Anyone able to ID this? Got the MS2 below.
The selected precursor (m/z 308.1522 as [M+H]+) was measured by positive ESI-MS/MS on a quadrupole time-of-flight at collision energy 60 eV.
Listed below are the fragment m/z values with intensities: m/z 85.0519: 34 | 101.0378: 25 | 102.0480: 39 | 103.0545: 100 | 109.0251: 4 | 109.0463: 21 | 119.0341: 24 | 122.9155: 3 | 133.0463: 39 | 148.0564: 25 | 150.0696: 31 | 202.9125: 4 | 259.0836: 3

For [M+H]+ the neutral molecule weighs 308.1522 - 1.0073 = 307.1449.
23 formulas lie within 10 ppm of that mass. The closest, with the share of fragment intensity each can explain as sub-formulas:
C15H22N3O2P -0.1 ppm, 58%
C14H18FN5O2 +1.5 ppm, 82%
C17H17N5O +5.3 ppm, 58%
C14H21N5OS -5.7 ppm, 65%
C16H21NO5 +9.6 ppm, 65%
The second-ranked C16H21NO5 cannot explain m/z 133.0463, whereas C14H18FN5O2 assigns it as C9H6F+.
Fragment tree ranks C14H18FN5O2 first (+1.5 ppm, RDBE 8).
Key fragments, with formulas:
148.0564 C9H7FN+, loss of C5H12N4O2
133.0463 C9H6F+, loss of C5H13N5O2
103.0545 C8H7+, loss of C6H12FN5O2
101.0378 C8H5+, loss of C6H14FN5O2
85.0519 C2H5N4+, loss of C12H14FNO2
Parts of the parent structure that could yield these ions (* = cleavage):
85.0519 *n1nnnc1C
Final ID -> Cc1nnnn1C(Cc1ccc(F)cc1)C(=O)NCCCO | C14H18FN5O2
